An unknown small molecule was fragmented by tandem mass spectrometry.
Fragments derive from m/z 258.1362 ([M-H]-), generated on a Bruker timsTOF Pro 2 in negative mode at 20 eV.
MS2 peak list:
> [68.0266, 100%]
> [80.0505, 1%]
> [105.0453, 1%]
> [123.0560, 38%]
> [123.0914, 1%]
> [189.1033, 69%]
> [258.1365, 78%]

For [M-H]- the neutral molecule weighs 258.1362 + 1.0073 = 259.1435.
Exam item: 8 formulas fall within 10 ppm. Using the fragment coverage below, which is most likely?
C13H17N5O +0.6 ppm, 100%
C10H18FN5O2 -3.8 ppm, 100%
C11H22N3O2P -5.7 ppm, 67%
C12H21NO5 +5.8 ppm, 48%
C12H22ClN3O -6.4 ppm, 67%
Rather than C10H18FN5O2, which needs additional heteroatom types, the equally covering C13H17N5O is selected (+0.6 ppm, RDBE 8).
Observed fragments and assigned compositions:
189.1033 C11H13N2O-, loss of C2H3N3
123.0560 C6H7N2O-, loss of C7H9N3
68.0266 C2H2N3-, loss of C11H14N2O
Fragment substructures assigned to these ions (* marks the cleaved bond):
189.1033 *CC1CCCN1C(=O)c1[nH]ccc1C
123.0560 *N(*)C(=O)c1[nH]ccc1C
68.0266 *n1ccnn1
Result: 1-{[(2S)-1-(3-methyl-1H-pyrrole-2-carbonyl)pyrrolidin-2-yl]methyl}-1H-1,2,3-triazole | C13H17N5O | Cc1cc[nH]c1C(=O)N1CCCC1Cn1ccnn1
Because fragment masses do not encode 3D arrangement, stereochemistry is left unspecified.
